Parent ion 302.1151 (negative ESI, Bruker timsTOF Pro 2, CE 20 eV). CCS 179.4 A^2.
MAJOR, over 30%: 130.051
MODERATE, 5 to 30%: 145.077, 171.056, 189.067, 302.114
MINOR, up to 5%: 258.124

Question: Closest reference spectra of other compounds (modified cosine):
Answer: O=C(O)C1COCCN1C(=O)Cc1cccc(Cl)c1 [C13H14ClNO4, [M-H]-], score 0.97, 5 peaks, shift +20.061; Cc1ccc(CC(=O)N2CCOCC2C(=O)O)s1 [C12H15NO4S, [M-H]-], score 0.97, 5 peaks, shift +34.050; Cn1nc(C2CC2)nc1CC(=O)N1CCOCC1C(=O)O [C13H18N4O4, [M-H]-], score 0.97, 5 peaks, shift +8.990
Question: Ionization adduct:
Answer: [M-H]-
Question: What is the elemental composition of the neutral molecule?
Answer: C15H17N3O4
Question: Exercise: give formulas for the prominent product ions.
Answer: 258.124 C14H16N3O2-; 171.056 C10H7N2O-; 145.077 C9H9N2-; 130.051 C5H8NO3-
Question: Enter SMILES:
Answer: Cn1nc(CC(=O)N2CCOCC2C(=O)O)c2ccccc21
